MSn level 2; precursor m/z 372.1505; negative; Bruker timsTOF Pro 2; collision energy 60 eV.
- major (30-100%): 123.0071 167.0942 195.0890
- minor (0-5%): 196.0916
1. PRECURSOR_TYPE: [M-H]-
2. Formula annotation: C18H23N5O2S
3. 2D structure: CN1CCCN(C(=O)Nc2nnc(C(C)(C)c3ccccc3)s2)CC1=O
